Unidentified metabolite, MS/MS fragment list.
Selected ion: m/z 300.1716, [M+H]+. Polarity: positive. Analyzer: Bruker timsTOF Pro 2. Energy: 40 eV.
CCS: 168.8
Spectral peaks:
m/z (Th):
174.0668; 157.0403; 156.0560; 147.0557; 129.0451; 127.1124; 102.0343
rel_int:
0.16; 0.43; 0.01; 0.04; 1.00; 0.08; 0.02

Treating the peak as [M+H]+ leaves a neutral of 300.1716 - 1.0073 = 299.1643 Da.
22 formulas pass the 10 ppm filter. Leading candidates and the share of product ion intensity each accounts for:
C8H23FN7O2P +2.8 ppm, 39%
C17H21N3O2 +3.2 ppm, 100%
C12H22ClN7 +6.0 ppm, 36%
Final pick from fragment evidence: C17H21N3O2, at +3.2 ppm, RDBE 9.
Working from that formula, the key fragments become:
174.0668 C9H8N3O+, loss of C8H14O
157.0403 C9H5N2O+, loss of C8H17NO
129.0451 C8H5N2+, loss of C9H17NO2
127.1124 C8H15O+, loss of C9H7N3O
The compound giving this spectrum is N-[2-(oxan-2-yl)propan-2-yl]-1,7-naphthyridine-8-carboxamide, C17H21N3O2, SMILES CC(C)(NC(=O)c1nccc2cccnc12)C1CCCCO1.
